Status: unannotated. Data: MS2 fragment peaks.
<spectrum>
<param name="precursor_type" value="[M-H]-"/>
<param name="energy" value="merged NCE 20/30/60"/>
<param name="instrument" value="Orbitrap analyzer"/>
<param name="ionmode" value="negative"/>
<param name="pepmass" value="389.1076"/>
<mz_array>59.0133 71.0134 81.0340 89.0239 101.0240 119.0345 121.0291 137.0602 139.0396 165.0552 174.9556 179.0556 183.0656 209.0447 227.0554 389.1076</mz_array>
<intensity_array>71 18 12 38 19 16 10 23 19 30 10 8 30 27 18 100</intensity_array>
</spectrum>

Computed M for [M-H]-: 389.1076 + 1.0073 = 390.1149
76 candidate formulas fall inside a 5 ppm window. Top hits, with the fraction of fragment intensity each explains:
C13H14N10O5 0.0 ppm, 97%
C17H23FO7S +0.1 ppm, 97%
C15H17F3N4O5 -0.6 ppm, 97%
C11H24FN4O6PS +2.7 ppm, 92%
C16H22O11 -3.4 ppm, 97%
Candidate C16H22O11 preferred (-3.4 ppm, RDBE 6); candidates such as C13H14N10O5 achieve the same coverage only with more heteroatom kinds.
Observed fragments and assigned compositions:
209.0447 C10H9O5-, loss of a hexose (C6H12O6)
183.0656 C9H11O4-, loss of C7H10O7
165.0552 C9H9O3-, loss of C7H12O8
139.0396 C7H7O3-, loss of C9H14O8
137.0602 C8H9O2-, loss of C8H12O9
89.0239 C3H5O3-, loss of C13H16O8
59.0133 C2H3O2-, loss of C14H18O9; acetate or sugar cross-ring ion
Putative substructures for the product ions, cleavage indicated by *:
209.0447 *C1OC=C(C(=O)O)C2C(O)C=C(CO)C12
165.0552 *C1=COC(*)C2C(CO)=CC(O)C12
The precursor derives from Deacetylasperulosidic acid (C16H22O11), SMILES O=C(O)C1=COC(OC2OC(CO)C(O)C(O)C2O)C2C(CO)=CC(O)C12.
Natural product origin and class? Terpenoids; Monoterpenoids; Iridoids monoterpenoids
